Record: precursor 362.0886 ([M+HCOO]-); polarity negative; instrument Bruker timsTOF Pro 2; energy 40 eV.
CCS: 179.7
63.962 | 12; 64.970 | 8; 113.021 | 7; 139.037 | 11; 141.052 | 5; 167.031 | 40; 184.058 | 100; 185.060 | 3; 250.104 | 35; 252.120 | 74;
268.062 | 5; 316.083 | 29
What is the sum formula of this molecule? C14H17F2NO3S. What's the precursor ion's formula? C15H18F2NO5S-. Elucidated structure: C(Cc1ccc(F)c(F)c1)C(=O)NCC1CCS(=O)(=O)C1.
